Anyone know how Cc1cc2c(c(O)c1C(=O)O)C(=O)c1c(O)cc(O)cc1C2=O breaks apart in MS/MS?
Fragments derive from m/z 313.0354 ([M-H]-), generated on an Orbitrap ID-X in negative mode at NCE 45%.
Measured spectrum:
m/z 181.065 : 6, 197.060 : 7 "C13H9O2-", 210.032 : 4 "C13H6O3-", 213.055 : 2 "C13H9O3-", 223.039 : 2 "C14H7O3-", 224.047 : 2 "C14H8O3-", 225.055 : 70 "C14H9O3-", 227.034 : 3 "C13H7O4-", 241.050 : 21 "C14H9O4-", 269.044 : 100 "C15H9O5-".
